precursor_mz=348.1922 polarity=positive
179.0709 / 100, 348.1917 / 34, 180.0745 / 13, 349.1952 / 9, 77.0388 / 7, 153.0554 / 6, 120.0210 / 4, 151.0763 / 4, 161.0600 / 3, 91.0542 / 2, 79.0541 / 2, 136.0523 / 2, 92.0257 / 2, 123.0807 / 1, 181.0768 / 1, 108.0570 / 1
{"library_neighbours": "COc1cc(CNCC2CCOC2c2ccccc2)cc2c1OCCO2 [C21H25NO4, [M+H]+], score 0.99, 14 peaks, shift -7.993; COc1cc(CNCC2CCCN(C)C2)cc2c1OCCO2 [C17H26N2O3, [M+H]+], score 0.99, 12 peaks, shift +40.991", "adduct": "[M+H]+", "formula": "C18H25N3O4", "smiles": "COc1cc(CN2CCCC(N3CCNC3=O)C2)cc2c1OCCO2", "instrument": "Bruker timsTOF Pro 2", "collision_energy": "stepped 20/40/60 eV", "ccs": "183.2"}
